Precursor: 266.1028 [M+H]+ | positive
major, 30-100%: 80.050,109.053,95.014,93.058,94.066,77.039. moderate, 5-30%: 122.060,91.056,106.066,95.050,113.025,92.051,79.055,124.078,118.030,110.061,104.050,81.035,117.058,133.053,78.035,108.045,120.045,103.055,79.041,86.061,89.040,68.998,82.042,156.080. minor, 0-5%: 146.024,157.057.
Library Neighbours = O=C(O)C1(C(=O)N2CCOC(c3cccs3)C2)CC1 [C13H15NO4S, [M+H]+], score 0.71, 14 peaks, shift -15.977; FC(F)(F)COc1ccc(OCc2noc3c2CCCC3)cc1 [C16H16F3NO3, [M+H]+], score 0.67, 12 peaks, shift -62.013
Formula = C13H15NO5
Smiles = O=C(O)C1(C(=O)N2CCOC(c3ccco3)C2)CC1
Name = 1-[2-(furan-2-yl)morpholine-4-carbonyl]cyclopropane-1-carboxylic acid
Instrument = Bruker timsTOF Pro 2
Collision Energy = 60 eV
Ccs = 155.0
